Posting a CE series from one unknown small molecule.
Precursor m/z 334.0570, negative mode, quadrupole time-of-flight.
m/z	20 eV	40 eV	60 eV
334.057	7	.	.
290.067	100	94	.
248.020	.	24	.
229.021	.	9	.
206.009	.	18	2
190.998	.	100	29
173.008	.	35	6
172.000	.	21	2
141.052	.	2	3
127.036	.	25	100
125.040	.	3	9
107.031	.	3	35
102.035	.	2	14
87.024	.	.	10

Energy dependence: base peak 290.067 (C12H14F2NO3S-) at low CE -> 127.036 (C7H5F2-) at high CE.
Note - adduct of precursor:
[M-H]-
Which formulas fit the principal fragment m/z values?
290.067 C12H14F2NO3S-; 248.020 C9H8F2NO3S-; 190.998 C7H5F2O2S-; 173.008 C7H6FO2S-; 172.000 C7H5FO2S-; 127.036 C7H5F2-; 107.031 C7H4F-; 87.024 C7H3-
Formula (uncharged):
C13H15F2NO5S
In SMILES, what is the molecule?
O=C(O)CC1COCCN1S(=O)(=O)c1cccc(C(F)F)c1
